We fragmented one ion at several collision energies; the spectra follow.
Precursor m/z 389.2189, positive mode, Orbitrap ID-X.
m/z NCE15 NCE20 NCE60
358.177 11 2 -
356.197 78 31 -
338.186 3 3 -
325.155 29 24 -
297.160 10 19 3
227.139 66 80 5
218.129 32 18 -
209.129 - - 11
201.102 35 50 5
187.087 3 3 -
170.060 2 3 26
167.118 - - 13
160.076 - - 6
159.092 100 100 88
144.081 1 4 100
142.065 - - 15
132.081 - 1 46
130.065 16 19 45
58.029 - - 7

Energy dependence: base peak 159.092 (C10H11N2+) at low CE -> 144.081 (C10H10N+) at high CE.
1. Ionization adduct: [M+H]+
2. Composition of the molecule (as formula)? C20H28N4O4
3. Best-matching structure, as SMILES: CNC(=O)C(Cc1c[nH]c2ccccc12)NC(=O)C(CC(=O)NO)CC(C)C
4. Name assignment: Ilomastat
